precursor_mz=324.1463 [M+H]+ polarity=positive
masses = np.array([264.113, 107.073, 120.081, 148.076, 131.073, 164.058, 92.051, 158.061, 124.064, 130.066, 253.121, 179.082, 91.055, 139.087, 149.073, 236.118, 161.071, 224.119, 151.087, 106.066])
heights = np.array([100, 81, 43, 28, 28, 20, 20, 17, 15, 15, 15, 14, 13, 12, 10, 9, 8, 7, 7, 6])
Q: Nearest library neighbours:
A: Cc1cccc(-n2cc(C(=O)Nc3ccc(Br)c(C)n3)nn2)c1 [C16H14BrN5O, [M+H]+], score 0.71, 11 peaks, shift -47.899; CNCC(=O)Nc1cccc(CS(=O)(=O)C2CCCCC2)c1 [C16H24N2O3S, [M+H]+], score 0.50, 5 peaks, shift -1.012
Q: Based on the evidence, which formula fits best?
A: C17H17N5O2
Q: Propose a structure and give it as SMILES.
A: c1(-n2cc(C(=O)Nc3nc(C)ccc3OC)nn2)cccc(C)c1
Q: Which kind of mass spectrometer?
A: Bruker timsTOF Pro 2
Q: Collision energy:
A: 40 eV
Q: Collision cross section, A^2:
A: 181.8
